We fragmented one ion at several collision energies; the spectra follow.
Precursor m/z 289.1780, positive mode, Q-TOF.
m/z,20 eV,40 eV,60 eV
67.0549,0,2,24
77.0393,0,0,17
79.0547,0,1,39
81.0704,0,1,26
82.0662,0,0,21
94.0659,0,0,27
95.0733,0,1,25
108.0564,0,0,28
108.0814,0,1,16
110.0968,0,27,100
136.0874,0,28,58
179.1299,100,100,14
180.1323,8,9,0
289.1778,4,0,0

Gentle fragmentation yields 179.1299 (C9H15N4+) as the main ion, while stronger fragmentation makes 110.0968 (C7H12N+) the main ion.
Precursor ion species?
[M+H]+
Peak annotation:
179.1299 C9H15N4+, 136.0874 C7H10N3+, 110.0968 C7H12N+, 108.0814 C7H10N+, 108.0564 C5H6N3+, 95.0733 C6H9N+, 94.0659 C6H8N+, 82.0662 C5H8N+
Deduce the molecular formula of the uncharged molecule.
C14H20N6O
Proposed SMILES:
C1CCC(Cn2cncn2)CN1Cc1nc(C2CC2)no1
